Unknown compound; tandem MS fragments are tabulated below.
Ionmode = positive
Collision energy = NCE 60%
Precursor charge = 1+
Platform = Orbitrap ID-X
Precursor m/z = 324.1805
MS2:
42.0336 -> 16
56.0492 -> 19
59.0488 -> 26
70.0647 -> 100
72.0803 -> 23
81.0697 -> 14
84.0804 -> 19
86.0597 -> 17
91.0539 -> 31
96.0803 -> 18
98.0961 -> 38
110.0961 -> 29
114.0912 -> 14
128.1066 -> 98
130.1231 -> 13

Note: [M+H]+ assumed; M = 324.1805 - 1.0073 = 323.1732 Da.
A 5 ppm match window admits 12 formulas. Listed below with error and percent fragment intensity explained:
C17H25NO5 -0.2 ppm, 100%
C10H25N7O3S -2.3 ppm, 93%
C12H26ClN5O3 +2.5 ppm, 93%
C18H26FNOS +4.1 ppm, 100%
C18H21N5O -4.3 ppm, 100%
Spectrum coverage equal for C17H25NO5 and C18H21N5O. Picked C17H25NO5, -0.2 ppm, RDBE 6.
Interpreting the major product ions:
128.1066 C7H14NO+, loss of C10H12O4
110.0961 C7H12N+, loss of C10H14O5
98.0961 C6H12N+, loss of C11H14O5
91.0539 C7H7+, loss of C10H19NO5
84.0804 C5H10N+, loss of C12H16O5
72.0803 C4H10N+, loss of C13H16O5
70.0647 C4H8N+, loss of C13H18O5
59.0488 C3H7O+, loss of C14H19NO4
56.0492 C3H6N+, loss of C14H20O5
Annotation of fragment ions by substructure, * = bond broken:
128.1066 *CN1CC(C)OC(C)C1
Note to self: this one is COC(=O)c1ccc(OCC(O)CN2CC(C)OC(C)C2)cc1, C17H25NO5.
